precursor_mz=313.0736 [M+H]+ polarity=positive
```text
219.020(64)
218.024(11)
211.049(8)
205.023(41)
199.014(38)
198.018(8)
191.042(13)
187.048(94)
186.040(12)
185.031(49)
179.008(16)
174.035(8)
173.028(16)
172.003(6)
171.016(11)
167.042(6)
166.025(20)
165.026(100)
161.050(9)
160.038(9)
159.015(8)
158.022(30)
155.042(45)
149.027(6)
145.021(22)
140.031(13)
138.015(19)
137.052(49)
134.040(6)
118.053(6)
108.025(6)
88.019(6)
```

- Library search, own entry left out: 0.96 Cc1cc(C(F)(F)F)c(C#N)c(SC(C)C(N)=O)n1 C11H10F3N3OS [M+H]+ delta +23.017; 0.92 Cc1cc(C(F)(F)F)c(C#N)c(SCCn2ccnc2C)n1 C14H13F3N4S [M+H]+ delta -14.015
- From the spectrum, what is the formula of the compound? C13H11F3N4S
- Connectivity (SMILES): Cc1cc(C(F)(F)F)c(C#N)c(SCCn2cccn2)n1
- State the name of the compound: 6-methyl-2-{[2-(1H-pyrazol-1-yl)ethyl]sulfanyl}-4-(trifluoromethyl)pyridine-3-carbonitrile
- Instrument: Bruker timsTOF Pro 2
- Which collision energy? 60 eV
- Collision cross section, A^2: 164.3
